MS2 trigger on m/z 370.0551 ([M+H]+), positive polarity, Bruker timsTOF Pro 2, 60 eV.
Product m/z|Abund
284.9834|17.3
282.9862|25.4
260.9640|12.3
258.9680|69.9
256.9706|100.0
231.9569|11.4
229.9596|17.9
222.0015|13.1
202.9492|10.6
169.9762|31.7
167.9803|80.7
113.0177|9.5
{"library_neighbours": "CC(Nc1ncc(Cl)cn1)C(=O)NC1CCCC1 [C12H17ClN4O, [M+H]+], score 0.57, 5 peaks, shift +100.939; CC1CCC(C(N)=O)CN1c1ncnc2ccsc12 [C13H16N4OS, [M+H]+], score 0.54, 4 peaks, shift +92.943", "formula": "C16H17Cl2N3OS", "fragments": "282.9862 C12H9Cl2N2S+, 256.9706 C10H7Cl2N2S+, 229.9596 C9H6Cl2NS+", "name": "1-[4-(2,3-dichlorophenyl)-1,3-thiazol-2-yl]-N-methylpiperidine-4-carboxamide", "smiles": "CNC(=O)C1CCN(c2nc(-c3cccc(Cl)c3Cl)cs2)CC1"}
